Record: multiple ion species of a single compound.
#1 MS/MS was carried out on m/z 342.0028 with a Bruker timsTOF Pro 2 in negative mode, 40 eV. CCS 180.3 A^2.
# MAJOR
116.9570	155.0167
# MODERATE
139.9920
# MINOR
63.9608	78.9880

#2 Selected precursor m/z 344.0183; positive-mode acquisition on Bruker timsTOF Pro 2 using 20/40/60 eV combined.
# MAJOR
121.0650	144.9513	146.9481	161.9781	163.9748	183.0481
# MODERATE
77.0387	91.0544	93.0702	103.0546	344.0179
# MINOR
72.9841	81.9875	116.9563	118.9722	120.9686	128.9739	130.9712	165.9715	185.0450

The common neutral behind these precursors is 343.0101 from 342.0028 as [M-H]-, 343.0110 from 344.0183 as [M+H]+.
Formula	C14H14ClNO3S2
Fragments	from the [M-H]- precursor, 155.0167 C7H7O2S-, 116.9570 C4H2ClS-
Smiles	c1(Cl)ccsc1C(=O)NC(C)c1ccc(S(C)(=O)=O)cc1
